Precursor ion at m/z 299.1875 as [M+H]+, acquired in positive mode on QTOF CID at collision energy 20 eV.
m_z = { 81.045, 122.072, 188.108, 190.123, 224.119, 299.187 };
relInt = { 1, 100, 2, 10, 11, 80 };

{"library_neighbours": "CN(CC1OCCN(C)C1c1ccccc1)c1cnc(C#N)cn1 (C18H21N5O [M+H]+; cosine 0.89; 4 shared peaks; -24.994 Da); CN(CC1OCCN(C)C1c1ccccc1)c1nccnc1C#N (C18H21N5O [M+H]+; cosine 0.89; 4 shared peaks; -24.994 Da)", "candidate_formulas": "C14H23FN4O2 (-0.9 ppm), C17H22N4O (+2.9 ppm), C9H26N6O3S (+5.1 ppm), C12H28FN2O3P (-6.5 ppm), C12H22F4N4 (+7.3 ppm); 16 CHNOPSFCl formulas within 10 ppm", "formula": "C17H22N4O", "fragments": "224.119 C14H14N3+, 190.123 C12H16NO+, 122.072 C6H8N3+", "groups": "tertiary amine, benzene ring, morpholine", "name": "N-methyl-N-{[(2S,3S)-4-methyl-3-phenylmorpholin-2-yl]methyl}pyrazin-2-amine", "smiles": "CN(CC1OCCN(C)C1c1ccccc1)c1cnccn1"}
